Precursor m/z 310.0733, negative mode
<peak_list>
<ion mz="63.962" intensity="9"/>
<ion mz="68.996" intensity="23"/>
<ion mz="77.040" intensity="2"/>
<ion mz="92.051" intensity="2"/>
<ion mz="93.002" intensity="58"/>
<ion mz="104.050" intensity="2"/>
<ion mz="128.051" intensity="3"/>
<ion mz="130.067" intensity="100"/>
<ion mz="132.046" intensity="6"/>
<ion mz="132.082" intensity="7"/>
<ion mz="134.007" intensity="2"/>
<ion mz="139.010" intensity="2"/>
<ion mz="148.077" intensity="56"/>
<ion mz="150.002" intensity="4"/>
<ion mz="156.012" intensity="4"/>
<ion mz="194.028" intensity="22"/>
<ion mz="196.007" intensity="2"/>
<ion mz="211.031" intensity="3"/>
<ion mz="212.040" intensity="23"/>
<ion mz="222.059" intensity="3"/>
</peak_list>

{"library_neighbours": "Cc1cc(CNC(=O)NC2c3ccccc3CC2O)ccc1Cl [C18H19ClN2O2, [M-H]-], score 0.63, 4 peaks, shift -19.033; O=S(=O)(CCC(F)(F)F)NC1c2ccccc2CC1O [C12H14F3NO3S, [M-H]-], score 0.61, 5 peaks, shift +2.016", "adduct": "[M-H]-", "formula": "C12H16F3NO3S", "groups": "sulfone, alcohol, aniline nitrogen, benzene ring, trifluoromethyl", "smiles": "c1(S(=O)(=O)CC)ccccc1NCC(C)(O)C(F)(F)F", "instrument": "Bruker timsTOF Pro 2", "collision_energy": "40 eV", "ccs": "159.7"}
